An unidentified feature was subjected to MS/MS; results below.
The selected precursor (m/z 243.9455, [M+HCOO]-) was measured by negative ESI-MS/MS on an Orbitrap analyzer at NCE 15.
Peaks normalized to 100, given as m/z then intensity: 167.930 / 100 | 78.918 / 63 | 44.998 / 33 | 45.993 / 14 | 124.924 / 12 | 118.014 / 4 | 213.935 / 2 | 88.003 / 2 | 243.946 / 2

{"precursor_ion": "C4H7BrNO6-", "fragments": "167.930 C2H3BrNO3-; 78.918 Br-; 45.993 NO2-", "formula": "C3H6BrNO4", "class": "Organic 1,3-dipolar compounds > Allyl-type 1,3-dipolar organic compounds > Organic nitro compounds", "groups": "alcohol; nitro", "name": "bronopol", "smiles": "O=[N+]([O-])C(Br)(CO)CO"}
